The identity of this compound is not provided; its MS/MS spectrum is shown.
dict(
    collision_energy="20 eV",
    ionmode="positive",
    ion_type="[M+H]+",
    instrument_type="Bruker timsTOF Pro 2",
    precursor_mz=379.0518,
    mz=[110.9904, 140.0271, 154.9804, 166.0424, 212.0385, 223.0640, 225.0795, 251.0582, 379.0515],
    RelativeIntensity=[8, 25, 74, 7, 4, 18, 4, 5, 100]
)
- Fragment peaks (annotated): 223.0640 C11H12ClN2O+, 166.0424 C9H9ClN+, 154.9804 C6H3O3S+, 140.0271 C7H7ClN+, 110.9904 C5H3OS+
- Determine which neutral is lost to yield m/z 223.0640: C6H4O3S
- Suggest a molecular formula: C17H15ClN2O4S
- Calculate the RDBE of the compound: 11
- Propose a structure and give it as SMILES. CN(C(=O)c1ccc(C(=O)O)s1)C1CCN(c2ccccc2Cl)C1=O
- Substance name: 5-{[1-(2-chlorophenyl)-2-oxopyrrolidin-3-yl](methyl)carbamoyl}thiophene-2-carboxylic acid
